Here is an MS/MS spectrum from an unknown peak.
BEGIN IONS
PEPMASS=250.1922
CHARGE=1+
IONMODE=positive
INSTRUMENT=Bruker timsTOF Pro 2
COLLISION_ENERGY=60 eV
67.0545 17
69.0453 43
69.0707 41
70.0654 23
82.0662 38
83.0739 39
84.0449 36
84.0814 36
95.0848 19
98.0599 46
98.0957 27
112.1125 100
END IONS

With [M+H]+ as the ion type, we get M = 250.1922 - 1.0073 = 249.1849.
5 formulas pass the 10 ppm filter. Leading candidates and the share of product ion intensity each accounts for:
C11H24FN3O2 -1.3 ppm, 57%
C14H23N3O +3.3 ppm, 100%
C12H28NO2P -3.4 ppm, 57%
C13H28ClNO -4.1 ppm, 0%
C7H20FN9 +9.4 ppm, 92%
Scoring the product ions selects C14H23N3O (mass error +3.3 ppm, RDBE 5).
Fragment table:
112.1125 C7H14N+, loss of C7H10N2O
98.0957 C6H12N+, loss of C8H12N2O
98.0599 C5H8NO+, loss of C9H16N2
84.0814 C5H10N+, loss of C9H14N2O
84.0449 C4H6NO+, loss of C10H18N2
83.0739 C5H9N+, loss of C9H15N2O
82.0662 C5H8N+, loss of C9H16N2O
69.0707 C5H9+, loss of C9H15N3O
69.0453 C3H5N2+, loss of C11H19NO
Compound: CC(CC(=O)N1CCCCCCC1)n1ccnc1; Formula: C14H23N3O
